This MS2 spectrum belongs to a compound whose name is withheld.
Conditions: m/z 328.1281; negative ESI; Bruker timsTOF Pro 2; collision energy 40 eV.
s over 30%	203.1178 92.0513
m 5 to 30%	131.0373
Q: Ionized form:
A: [M-H]-
Q: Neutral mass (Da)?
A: 329.1351
Q: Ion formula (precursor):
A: C15H17F3N3O2-
Q: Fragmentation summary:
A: 203.1178 C12H15N2O-; 131.0373 C8H5NO-
Q: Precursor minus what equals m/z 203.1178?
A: C3H2F3NO
Q: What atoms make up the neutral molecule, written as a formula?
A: C15H18F3N3O2
Q: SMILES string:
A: O=C(CN(CC1CC1)c1ccccc1)NC(=O)NCC(F)(F)F
